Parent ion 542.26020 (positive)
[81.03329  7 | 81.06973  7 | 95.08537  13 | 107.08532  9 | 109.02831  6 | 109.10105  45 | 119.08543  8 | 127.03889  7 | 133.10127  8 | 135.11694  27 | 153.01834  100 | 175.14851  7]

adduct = [M+NH4]+
formula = C26H36O11
fragments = 153.01834 C7H5O4+; 135.11694 C10H15+; 109.10105 C8H13+; 107.08532 C8H11+; 95.08537 C7H11+
smiles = CC1=CC(=O)CC(C)(C)C1CCC(C)OC1OC(COC(=O)c2cc(O)c(O)c(O)c2)C(O)C(O)C1O
instrument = Orbitrap ID-X
collision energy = 60% (normalized)
